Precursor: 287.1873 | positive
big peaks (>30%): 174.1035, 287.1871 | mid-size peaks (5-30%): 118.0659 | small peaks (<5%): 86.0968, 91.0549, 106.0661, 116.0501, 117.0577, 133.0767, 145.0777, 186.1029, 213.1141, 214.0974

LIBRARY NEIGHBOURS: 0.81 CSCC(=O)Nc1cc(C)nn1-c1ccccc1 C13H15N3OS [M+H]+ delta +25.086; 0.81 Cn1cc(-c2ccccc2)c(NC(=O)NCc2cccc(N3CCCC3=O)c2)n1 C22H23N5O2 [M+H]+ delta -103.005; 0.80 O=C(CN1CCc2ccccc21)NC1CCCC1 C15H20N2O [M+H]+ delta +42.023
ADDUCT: [M+H]+
NEUTRAL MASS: 286.1794
FORMULA: C16H22N4O
FRAGMENTS: 174.1035 C10H12N3+; 91.0549 C7H7+
SMILES: Cc1cccc(-c2nc(C)nn2CC(=O)NCC(C)C)c1
INSTRUMENT: Bruker timsTOF Pro 2
COLLISION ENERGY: stepped 20/40/60 eV
CCS: 176.2
